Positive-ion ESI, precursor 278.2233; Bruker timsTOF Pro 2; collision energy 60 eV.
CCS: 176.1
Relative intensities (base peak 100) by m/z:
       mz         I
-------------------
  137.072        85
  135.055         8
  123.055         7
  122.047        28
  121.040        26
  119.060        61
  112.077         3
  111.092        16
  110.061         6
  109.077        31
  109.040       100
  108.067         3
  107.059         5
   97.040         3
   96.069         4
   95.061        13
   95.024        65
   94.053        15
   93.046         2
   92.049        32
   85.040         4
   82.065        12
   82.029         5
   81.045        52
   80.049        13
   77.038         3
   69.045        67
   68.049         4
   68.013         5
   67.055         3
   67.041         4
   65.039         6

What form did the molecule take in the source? [M+H]+. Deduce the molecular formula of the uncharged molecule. C16H27N3O. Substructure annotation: amide, pyrazole. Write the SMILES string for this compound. CC(C)CCn1ncc(C(=O)NCC2CC2)c1C(C)C. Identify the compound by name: N-(cyclopropylmethyl)-1-(3-methylbutyl)-5-(propan-2-yl)-1H-pyrazole-4-carboxamide.
